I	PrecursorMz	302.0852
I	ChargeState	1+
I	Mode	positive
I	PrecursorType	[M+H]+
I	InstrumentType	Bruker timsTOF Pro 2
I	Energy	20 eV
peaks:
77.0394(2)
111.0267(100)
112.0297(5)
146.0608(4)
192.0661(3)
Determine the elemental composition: C16H15NO3S
Present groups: ester, lactam, benzene ring, thiophene
Suggested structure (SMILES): O=C1CC(C(=O)OCCc2cccs2)c2ccccc2N1
What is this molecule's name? 2-(thiophen-2-yl)ethyl 2-oxo-1,2,3,4-tetrahydroquinoline-4-carboxylate
